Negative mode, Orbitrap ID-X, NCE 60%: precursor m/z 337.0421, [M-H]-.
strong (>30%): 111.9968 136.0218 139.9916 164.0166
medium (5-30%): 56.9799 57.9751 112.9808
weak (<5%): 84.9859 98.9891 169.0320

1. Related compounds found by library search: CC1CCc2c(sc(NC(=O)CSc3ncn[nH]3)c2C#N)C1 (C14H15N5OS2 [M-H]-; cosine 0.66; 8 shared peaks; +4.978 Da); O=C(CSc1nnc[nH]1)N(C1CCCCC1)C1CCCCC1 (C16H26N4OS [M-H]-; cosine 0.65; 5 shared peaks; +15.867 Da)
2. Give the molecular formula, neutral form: C13H14N4O3S2
3. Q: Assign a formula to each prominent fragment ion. 164.0166 C8H6NOS-; 139.9916 C4H2N3OS-; 136.0218 C7H6NS-; 111.9968 C3H2N3S-; 98.9891 C2HN3S-; 84.9859 C2HN2S-; 57.9751 CNS-; 56.9799 C2HS-
4. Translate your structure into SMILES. [nH]1ncnc1SCC(=O)Nc1sc2c(c1C(=O)OC)CCC2
